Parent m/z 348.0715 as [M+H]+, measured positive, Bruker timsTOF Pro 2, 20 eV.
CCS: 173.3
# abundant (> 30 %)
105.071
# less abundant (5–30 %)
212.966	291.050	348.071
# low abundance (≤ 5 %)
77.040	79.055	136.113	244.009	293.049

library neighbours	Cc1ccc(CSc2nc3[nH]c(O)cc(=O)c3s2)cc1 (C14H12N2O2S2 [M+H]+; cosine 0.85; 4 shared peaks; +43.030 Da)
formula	C16H18BrN3O
fragments	244.009 C8H11BrN3O+; 212.966 C7H6BrN2O+; 105.071 C8H9+
smiles	Cc1ccc(CN(C)C(=O)Nc2ccc(Br)c(C)n2)cc1
